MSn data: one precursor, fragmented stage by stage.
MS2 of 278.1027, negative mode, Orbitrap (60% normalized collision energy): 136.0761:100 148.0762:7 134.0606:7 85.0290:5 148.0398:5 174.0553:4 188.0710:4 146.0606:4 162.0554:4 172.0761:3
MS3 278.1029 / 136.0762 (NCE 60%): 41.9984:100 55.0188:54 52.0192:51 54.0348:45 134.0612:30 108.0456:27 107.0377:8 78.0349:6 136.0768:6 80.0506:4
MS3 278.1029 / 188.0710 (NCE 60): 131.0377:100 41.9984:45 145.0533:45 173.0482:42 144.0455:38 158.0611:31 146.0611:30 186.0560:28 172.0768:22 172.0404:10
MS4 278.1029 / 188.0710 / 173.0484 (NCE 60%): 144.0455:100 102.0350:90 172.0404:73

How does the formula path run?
C14H16NO5-, minus C6H6O4 gives C8H10NO-
C14H16NO5-, minus C3H6O3 gives C11H10NO2-, minus CH3 gives C10H7NO2-
adduct: [M-H]-
formula: C14H17NO5
smiles: Cc1ccc(NC(=O)C2CCC(C(=O)O)O2)c(C)c1O
